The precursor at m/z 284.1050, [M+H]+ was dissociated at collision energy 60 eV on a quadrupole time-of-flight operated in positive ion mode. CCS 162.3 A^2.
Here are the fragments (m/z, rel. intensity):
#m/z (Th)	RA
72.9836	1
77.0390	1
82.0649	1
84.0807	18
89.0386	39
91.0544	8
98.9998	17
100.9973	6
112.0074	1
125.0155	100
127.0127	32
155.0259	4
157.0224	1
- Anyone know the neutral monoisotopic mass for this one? 283.0975
- Formula, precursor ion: C14H19ClNO3+
- Which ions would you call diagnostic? 125.0155 = chlorobenzyl, 91.0544 = benzyl/tropylium, 84.0807 = tetrahydropyridinium (piperidine type)
- Molecular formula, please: C14H18ClNO3
- Unsaturation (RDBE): 6
- Functional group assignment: amide, alcohol, methoxy, benzene ring, piperidine, aryl chloride
- Which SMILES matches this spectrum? COc1ccc(Cl)cc1CC(=O)N1CCCC(O)C1
- Name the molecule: 2-(5-chloro-2-methoxyphenyl)-1-(3-hydroxypiperidin-1-yl)ethan-1-one
